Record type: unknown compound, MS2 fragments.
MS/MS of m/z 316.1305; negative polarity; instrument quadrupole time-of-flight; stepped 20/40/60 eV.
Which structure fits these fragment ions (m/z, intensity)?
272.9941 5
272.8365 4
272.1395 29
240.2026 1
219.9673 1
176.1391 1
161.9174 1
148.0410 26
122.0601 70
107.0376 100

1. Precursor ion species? [M-H]-
2. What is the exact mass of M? 317.1376
3. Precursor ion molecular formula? C16H18N3O4-
4. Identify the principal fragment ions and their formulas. 272.1395 C15H18N3O2-, 148.0410 C8H6NO2-, 122.0601 C7H8NO-, 107.0376 C6H5NO-
5. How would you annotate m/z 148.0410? C8H6NO2-
6. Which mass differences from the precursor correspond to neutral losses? CO2 (carbon dioxide) to 272.1395
7. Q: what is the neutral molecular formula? C16H19N3O4
8. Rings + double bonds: 9
9. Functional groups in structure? carboxylic acid, amide, methoxy, benzene ring, pyrazole
10. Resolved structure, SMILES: COc1cc(NC(=O)Cc2ccn(C(C)C)n2)ccc1C(=O)O
